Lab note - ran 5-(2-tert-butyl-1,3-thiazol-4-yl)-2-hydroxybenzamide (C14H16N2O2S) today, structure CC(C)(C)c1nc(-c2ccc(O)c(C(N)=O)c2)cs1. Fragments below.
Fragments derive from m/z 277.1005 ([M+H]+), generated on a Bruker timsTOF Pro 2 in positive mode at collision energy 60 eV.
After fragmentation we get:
s (> 30 %): [148.022 [C8H6NS+], 121.011 [C7H5S+]]
m (5–30 %): [216.048 [C12H10NOS+], 202.033, 189.061 [C11H11NS+], 188.054 [C11H10NS+], 174.038, 77.039 [C6H5+]]
CCS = 168.1
